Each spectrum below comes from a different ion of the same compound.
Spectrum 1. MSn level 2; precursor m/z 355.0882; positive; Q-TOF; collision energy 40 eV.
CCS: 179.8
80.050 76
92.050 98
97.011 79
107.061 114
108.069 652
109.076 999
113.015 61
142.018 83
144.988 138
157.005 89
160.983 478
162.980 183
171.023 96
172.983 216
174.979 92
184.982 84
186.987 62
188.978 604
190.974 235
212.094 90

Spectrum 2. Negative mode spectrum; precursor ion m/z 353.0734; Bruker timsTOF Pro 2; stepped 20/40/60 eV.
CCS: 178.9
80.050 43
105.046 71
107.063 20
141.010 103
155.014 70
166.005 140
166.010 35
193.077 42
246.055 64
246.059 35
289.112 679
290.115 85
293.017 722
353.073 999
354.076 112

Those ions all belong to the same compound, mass 354.0809 from 355.0882 as [M+H]+, 354.0807 from 353.0734 as [M-H]-.
Formula: C16H19ClN2O3S
Fragments: from the [M-H]- precursor, 293.017 C13H10ClN2O2S-; 246.059 C13H12NO2S-; 141.010 C7H6ClO-; 105.046 C6H5N2-; 80.050 C5H6N-
Smiles: CCCOc1cc(C)c(Cl)cc1S(=O)(=O)Nc1ncccc1C
